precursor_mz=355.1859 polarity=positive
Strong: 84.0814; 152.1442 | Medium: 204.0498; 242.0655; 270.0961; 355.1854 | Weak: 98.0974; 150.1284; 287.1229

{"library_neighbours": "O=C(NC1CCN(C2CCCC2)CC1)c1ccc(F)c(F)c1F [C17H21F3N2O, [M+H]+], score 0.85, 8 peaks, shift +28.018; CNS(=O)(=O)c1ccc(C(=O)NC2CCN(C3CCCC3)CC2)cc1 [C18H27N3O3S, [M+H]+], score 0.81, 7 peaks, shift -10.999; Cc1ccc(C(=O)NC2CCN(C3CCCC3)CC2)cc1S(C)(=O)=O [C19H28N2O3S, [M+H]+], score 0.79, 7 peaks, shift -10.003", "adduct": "[M+H]+", "neutral_mass": "354.1780", "formula": "C16H21F3N6", "precursor_ion": "C16H22F3N6+", "fragments": "287.1229 C11H14F3N6+; 270.0961 C11H11F3N5+; 242.0655 C9H7F3N5+; 204.0498 C6H5F3N5+; 152.1442 C10H18N+; 98.0974 C6H12N+; 84.0814 C5H10N+", "rdbe": "8", "groups": "tertiary amine, piperidine, imidazole, pyrimidine, trifluoromethyl", "smiles": "FC(F)(F)c1nc(NC2CCN(C3CCCC3)CC2)c2nc[nH]c2n1", "instrument": "Bruker timsTOF Pro 2", "collision_energy": "40 eV", "ccs": "174.9"}
